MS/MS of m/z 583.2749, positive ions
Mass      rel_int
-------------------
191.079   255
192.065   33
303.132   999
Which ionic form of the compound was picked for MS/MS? [2M+Na]+
What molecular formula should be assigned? C14H20N2O4
Give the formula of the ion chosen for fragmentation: C28H40N4NaO8+
Peak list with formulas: 303.132 C14H20N2NaO4+, 191.079 C8H12N2NaO2+
Moieties: carboxylic acid, amide
Structure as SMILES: Cc1noc(C)c1C(C)C(=O)NC(C)(C(=O)O)C1CC1
MS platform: Bruker timsTOF Pro 2
CE: 20/40/60 eV combined
Collision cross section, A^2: 228.3
